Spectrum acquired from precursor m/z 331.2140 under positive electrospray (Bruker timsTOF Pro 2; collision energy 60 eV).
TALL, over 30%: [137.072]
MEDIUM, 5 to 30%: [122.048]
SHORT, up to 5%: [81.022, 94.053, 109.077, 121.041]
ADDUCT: [M+H]+
CANDIDATE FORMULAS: C18H26N4O2 (+3.5 ppm), C18H34OS2 (+4.9 ppm), C13H24F2N8 (-7.5 ppm), C15H27F5N2 (-8.2 ppm); 19 CHNOPSFCl formulas within 10 ppm
FORMULA: C18H26N4O2
PRECURSOR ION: C18H27N4O2+
SMILES: CCc1c(C(=O)NCC(c2ccc(OC)cc2)N(C)C)cnn1C
NAME: N-[2-(dimethylamino)-2-(4-methoxyphenyl)ethyl]-5-ethyl-1-methyl-1H-pyrazole-4-carboxamide
